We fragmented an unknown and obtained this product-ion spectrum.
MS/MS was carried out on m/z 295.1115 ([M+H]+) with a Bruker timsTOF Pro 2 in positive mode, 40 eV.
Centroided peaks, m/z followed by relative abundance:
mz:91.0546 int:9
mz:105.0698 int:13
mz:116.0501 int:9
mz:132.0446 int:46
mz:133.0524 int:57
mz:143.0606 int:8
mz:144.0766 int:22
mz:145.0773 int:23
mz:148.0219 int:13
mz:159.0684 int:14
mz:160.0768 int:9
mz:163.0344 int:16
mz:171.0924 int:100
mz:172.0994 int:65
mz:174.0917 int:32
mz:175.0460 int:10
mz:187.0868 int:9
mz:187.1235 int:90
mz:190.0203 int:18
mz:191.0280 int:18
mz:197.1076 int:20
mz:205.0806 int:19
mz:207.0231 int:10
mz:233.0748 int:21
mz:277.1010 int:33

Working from [M+H]+: M = 295.1115 - 1.0073 = 294.1042 Da.
38 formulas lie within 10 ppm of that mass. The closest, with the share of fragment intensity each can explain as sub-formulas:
C14H18N2O3S +1.4 ppm, 100%
C9H13F3N6O2 -3.3 ppm, 87%
C8H19N6O2PS +4.9 ppm, 90%
C12H15FN6S -7.0 ppm, 90%
C14H15FN2O4 +9.0 ppm, 85%
Peak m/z 277.1010 is consistent with C14H17N2O2S+, a subformula of C14H18N2O3S but not of C12H15FN6S.
C14H18N2O3S explains the most fragment signal, so it is taken as the formula (+1.4 ppm, 7 rings plus double bonds).
Main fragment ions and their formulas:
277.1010 C14H17N2O2S+, loss of water (H2O)
233.0748 C12H13N2OS+, loss of C2H6O2
205.0806 C11H13N2S+, loss of C3H6O3
187.1235 C12H15N2+, loss of C2H4O3S
172.0994 C11H12N2+, loss of C3H7O3S
171.0924 C11H11N2+, loss of C3H8O3S
145.0773 C9H9N2+, loss of C5H10O3S
Fragment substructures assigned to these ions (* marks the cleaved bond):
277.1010 *CCS(=O)(=O)c1nccn1-c1ccc(C(C)C)cc1
187.1235 *c1nccn1-c1ccc(C(C)C)cc1
145.0773 *c1ccc(-n2ccnc2*)cc1
Compound: CC(C)c1ccc(-n2ccnc2S(=O)(=O)CCO)cc1; Formula: C14H18N2O3S
